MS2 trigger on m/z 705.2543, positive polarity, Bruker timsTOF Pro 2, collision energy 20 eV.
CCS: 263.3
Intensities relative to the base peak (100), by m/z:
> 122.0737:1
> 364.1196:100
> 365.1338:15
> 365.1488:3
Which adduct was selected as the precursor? [2M+Na]+
What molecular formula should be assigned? C17H19N5OS
Predicted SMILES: Cc1nn2cccnc2c1C(=O)NCCc1nc2c(s1)CCCC2
Which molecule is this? 2-methyl-N-[2-(4,5,6,7-tetrahydro-1,3-benzothiazol-2-yl)ethyl]pyrazolo[1,5-a]pyrimidine-3-carboxamide
